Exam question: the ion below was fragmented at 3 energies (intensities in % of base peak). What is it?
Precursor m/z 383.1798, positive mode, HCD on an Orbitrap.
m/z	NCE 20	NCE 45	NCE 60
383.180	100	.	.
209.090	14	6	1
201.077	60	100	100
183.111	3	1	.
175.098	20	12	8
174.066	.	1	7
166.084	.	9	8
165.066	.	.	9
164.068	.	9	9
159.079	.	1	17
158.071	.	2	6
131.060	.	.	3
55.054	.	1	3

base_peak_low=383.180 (C17H22F3N6O+); base_peak_high=201.077 (C10H9N4O+)
1. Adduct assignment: [M+H]+
2. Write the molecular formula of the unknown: C17H21F3N6O
3. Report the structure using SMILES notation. O=C(NCc1ccnc(-n2ccnc2)c1)NCC1CCN(CC(F)(F)F)C1
